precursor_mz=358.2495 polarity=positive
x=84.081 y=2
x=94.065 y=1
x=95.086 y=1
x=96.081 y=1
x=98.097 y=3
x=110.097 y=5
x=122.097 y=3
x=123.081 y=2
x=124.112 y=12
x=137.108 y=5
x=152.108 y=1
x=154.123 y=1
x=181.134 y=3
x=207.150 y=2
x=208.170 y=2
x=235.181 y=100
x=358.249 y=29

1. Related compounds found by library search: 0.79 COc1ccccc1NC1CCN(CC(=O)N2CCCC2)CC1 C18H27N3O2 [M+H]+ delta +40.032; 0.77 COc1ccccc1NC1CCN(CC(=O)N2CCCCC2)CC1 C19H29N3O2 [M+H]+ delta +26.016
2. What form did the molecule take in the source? [M+H]+
3. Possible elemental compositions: C21H31N3O2 (+1.7 ppm), C11H29F2N9O2 (+2.8 ppm), C20H36ClNO2 (-3.5 ppm), C14H28FN9O (+6.0 ppm); 23 CHNOPSFCl formulas within 10 ppm
4. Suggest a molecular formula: C21H31N3O2
5. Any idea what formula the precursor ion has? C21H32N3O2+
6. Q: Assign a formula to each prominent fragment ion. 235.181 C14H23N2O+; 181.134 C10H17N2O+; 137.108 C8H13N2+; 124.112 C8H14N+; 110.097 C7H12N+
7. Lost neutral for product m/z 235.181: C7H9NO
8. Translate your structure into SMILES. COc1cccc(NC2CCN(CCCC3(C#N)CCOCC3)CC2)c1
9. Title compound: 4-(3-{4-[(3-methoxyphenyl)amino]piperidin-1-yl}propyl)oxane-4-carbonitrile
10. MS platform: Bruker timsTOF Pro 2
11. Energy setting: 20/40/60 eV combined
12. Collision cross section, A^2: 189.9
